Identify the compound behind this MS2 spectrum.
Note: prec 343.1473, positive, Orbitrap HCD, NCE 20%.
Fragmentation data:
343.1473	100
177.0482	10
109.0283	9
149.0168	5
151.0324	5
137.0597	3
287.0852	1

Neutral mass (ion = [M+H]+): 343.1473 - 1.0073 = 342.1400 Da.
5 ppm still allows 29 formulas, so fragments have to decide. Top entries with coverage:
C11H18N8O5 0.0 ppm, 70%
C19H22N2O2S -0.5 ppm, 100%
C16H23FN2O3S -3.9 ppm, 96%
Consensus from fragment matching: C19H22N2O2S (-0.5 ppm error, RDBE 10).
Consistent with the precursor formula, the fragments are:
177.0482 C9H9N2S+, loss of C10H14O2
151.0324 C7H7N2S+, loss of C12H16O2
149.0168 C7H5N2S+, loss of C12H18O2
109.0283 C6H5O2+, loss of C13H18N2S
Compound: CCC(C)Oc1ccc(OCCSc2nc3ccccc3[nH]2)cc1; Formula: C19H22N2O2S
